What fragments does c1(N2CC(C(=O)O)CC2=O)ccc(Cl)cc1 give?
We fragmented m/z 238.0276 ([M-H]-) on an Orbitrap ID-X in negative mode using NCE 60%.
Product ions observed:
mz 41.998 intens 24 [CNO-]; mz 55.018 intens 43 [C3H3O-]; mz 67.018 intens 35 [C4H3O-]; mz 71.013 intens 4 [C3H3O2-]; mz 99.008 intens 61 [C4H3O3-]; mz 116.014 intens 4 [C7H2NO-]; mz 126.011 intens 100 [C6H5ClN-]; mz 151.990 intens 8 [C7H3ClNO-]
